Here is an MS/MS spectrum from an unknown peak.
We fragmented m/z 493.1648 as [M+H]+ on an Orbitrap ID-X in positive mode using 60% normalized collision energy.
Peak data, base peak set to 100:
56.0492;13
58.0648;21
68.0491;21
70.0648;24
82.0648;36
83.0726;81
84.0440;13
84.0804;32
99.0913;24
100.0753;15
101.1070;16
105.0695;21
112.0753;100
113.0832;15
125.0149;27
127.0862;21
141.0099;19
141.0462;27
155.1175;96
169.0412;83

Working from [M+H]+: M = 493.1648 - 1.0073 = 492.1575 Da.
We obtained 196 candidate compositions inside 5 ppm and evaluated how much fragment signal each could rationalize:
C23H26ClFN4O5 -0.1 ppm, 100%
C22H26FN4O6P +0.3 ppm, 100%
C19H31Cl2N6O3P +0.6 ppm, 100%
C15H28Cl2F2N8O4 -0.7 ppm, 100%
C25H30Cl2N2O4 -1.5 ppm, 100%
Coverage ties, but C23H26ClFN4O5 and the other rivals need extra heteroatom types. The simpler C25H30Cl2N2O4 is right (-1.5 ppm; RDBE 11).
Peak-by-peak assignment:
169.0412 C9H10ClO+, loss of C16H21ClN2O3
155.1175 C8H15N2O+, loss of C17H16Cl2O3
112.0753 C6H10NO+, loss of C19H21Cl2NO3
83.0726 C5H9N+, loss of C20H22Cl2NO4
82.0648 C5H8N+, loss of C20H23Cl2NO4
Everything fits Cc1cc(Cl)ccc1OC(C)C(=O)N1CCCN(C(=O)C(C)Oc2ccc(Cl)cc2C)CC1, a C25H30Cl2N2O4 molecule.
